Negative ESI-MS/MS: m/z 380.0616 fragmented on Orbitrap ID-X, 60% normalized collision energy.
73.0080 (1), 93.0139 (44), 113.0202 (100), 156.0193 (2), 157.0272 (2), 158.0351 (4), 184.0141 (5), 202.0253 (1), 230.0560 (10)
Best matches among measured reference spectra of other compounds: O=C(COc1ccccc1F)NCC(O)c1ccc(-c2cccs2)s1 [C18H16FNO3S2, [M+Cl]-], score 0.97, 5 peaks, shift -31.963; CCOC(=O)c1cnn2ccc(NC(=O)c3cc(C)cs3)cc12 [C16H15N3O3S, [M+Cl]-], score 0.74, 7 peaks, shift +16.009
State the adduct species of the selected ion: [M+Cl]-
Molecular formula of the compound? C17H13F2N3O3
Main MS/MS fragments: 113.0202 C6H3F2-
Substructures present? ester; amide; benzene ring; pyridine; pyrazole; aryl fluoride
Assigned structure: CCOC(=O)c1cnn2ccc(NC(=O)c3c(F)cccc3F)cc12
